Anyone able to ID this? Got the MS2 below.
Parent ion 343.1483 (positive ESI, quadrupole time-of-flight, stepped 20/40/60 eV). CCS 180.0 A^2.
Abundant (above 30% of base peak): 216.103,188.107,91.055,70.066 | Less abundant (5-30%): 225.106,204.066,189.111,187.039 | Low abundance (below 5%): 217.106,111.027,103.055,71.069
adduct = [M+H]+
formula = C19H22N2O2S
groups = amide; benzene ring; pyrrolidine; thiophene
name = 1-(2-phenylacetyl)-N-[2-(thiophen-2-yl)ethyl]pyrrolidine-2-carboxamide
smiles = O=C(NCCc1cccs1)C1CCCN1C(=O)Cc1ccccc1
